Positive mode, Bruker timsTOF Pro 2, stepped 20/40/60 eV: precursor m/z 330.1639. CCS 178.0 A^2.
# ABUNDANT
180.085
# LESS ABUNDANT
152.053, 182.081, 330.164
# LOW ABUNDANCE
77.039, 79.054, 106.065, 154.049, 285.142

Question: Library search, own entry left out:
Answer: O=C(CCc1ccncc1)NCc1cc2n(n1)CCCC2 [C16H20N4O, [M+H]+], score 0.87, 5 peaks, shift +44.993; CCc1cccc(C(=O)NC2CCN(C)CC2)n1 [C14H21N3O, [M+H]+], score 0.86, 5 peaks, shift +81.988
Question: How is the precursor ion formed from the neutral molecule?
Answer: [M+H]+
Question: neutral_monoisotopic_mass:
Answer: 329.1562
Question: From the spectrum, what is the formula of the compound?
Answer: C18H23N3OS
Question: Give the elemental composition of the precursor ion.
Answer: C18H24N3OS+
Question: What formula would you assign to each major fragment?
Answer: 285.142 C17H21N2S+, 180.085 C10H14NS+, 152.053 C8H10NS+, 106.065 C7H8N+, 79.054 C6H7+
Question: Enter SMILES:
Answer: NC(=O)C(NCCCc1nc2c(s1)CCCC2)c1ccccc1
